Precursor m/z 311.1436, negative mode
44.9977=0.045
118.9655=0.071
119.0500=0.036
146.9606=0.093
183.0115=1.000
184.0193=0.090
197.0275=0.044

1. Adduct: [M-H]-
2. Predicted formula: C15H24N2O3S
3. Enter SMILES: COC1(C(=O)O)CCN(Cc2nc(C(C)(C)C)cs2)CC1
4. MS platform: Orbitrap ID-X
5. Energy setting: NCE 60
